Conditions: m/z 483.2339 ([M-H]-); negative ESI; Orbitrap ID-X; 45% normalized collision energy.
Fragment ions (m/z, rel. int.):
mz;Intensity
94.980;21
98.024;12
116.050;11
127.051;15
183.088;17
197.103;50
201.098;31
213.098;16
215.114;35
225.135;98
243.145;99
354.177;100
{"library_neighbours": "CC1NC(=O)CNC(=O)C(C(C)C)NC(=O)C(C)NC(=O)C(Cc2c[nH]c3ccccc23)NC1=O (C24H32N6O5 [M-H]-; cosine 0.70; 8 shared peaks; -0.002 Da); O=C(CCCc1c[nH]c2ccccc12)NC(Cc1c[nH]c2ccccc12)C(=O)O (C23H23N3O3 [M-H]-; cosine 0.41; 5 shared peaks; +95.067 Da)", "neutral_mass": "484.2434", "candidate_formulas": "C21H39Cl2F5N2 (+0.3 ppm), C19H38ClFN6O3S (+2.7 ppm), C25H30F2N6O2 (+2.8 ppm), C27H36N2O4S (+3.3 ppm), C24H32N6O5 (-4.6 ppm); 96 CHNOPSFCl formulas within 5 ppm", "formula": "C24H32N6O5", "np_class": "Amino acids and Peptides > Oligopeptides", "smiles": "CC1NC(=O)C(Cc2c[nH]c3ccccc23)NC(=O)C(C)NC(=O)C(C(C)C)NC(=O)CNC1=O", "name": "Segetalin b"}
